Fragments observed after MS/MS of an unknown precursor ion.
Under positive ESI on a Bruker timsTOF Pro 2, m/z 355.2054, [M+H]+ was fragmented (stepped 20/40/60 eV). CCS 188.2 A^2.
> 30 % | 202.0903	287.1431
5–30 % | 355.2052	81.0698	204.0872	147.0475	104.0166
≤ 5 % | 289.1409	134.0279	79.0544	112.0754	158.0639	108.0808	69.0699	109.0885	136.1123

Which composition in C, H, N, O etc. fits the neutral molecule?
C18H30N2O3S
Candidate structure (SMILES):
CC(C1CC1)N(C(=O)CN1CCC2(CCC2)S(=O)(=O)CC1)C1CC1
